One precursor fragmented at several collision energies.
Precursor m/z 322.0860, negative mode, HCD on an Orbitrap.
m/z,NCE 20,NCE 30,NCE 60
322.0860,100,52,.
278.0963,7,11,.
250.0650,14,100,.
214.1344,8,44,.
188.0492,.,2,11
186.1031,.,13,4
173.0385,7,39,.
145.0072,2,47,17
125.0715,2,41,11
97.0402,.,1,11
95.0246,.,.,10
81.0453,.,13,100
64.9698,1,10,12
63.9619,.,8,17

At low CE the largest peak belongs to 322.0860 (C14H16N3O4S-); by high CE, 81.0453 (C4H5N2-) is largest.
1. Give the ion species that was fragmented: [M-H]-
2. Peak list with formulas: 278.0963 C13H16N3O2S-; 250.0650 C11H12N3O2S-; 188.0492 C6H10N3O2S-; 173.0385 C6H9N2O2S-; 145.0072 C4H5N2O2S-; 81.0453 C4H5N2-; 64.9698 HO2S-; 63.9619 O2S-
3. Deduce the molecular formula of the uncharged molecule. C14H17N3O4S
4. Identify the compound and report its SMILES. CCn1cc(S(=O)(=O)NCc2ccc(C(=O)O)cc2)nc1C
